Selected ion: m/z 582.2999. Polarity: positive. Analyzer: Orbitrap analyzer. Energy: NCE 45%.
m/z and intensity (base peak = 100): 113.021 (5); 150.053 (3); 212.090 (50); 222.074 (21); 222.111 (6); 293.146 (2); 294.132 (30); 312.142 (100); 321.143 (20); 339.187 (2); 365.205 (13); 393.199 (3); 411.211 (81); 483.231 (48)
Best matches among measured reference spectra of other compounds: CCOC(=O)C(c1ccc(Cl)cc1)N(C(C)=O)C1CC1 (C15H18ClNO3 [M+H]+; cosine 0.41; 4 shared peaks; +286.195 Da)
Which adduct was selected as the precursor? [M+Na]+
State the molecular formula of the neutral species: C26H45N3O10
Which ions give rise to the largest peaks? 411.211 C18H32N2NaO7+, 393.199 C18H30N2NaO6+, 365.205 C17H30N2NaO5+, 321.143 C14H22N2NaO5+, 294.132 C13H21NNaO5+, 222.111 C10H17NNaO3+, 222.074 C9H13NNaO4+, 212.090 C8H15NNaO4+
What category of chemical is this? Depsipeptides
Substructures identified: carboxylic acid; ester; amide; alcohol
Structure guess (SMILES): C(=O)(NC(C(=O)OC(C(=O)NC(C(=O)OC(C)C(=O)NC(C(=O)O)C(C)C)C(C)C)C(C)C)C(C)C)C(C)O
